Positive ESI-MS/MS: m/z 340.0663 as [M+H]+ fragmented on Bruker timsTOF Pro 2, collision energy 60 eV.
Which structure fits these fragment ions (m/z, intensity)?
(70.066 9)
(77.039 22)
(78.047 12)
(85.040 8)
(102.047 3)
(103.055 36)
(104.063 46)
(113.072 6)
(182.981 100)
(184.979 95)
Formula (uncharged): C14H18BrN3O2
Parent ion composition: C14H19BrN3O2+
Annotated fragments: 182.981 C8H8Br+; 104.063 C8H8+; 103.055 C8H7+
Known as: 3-[2-(3-bromo-4-methylphenyl)acetamido]pyrrolidine-1-carboxamide
Structure, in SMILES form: c1(C)ccc(CC(=O)NC2CCN(C(N)=O)C2)cc1Br
